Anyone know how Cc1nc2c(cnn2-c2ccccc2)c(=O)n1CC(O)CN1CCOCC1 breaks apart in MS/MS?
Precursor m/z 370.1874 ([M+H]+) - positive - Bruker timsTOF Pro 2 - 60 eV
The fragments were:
100.077, 9 C5H10NO+ | 126.092, 11 C7H12NO+ | 128.050, 18 | 141.045, 11 | 143.061, 5 | 155.061, 21 | 158.073, 5 | 169.040, 11 | 182.072, 49 | 186.067, 9 | 198.067, 5 | 209.083, 52 C12H9N4+ | 210.068, 100 C12H8N3O+ | 227.094, 18 C12H11N4O+ | 239.094, 21 C13H11N4O+ | 283.121, 7 C15H15N4O2+
Collision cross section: 190.7
